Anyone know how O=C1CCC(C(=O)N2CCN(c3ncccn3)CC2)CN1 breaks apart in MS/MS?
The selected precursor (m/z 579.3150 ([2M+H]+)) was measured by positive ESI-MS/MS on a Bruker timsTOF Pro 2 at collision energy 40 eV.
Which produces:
high, >30%: 290.161
mid, 5-30%: 165.114; 261.135
low, <5%: 273.136
CCS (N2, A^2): 232.9
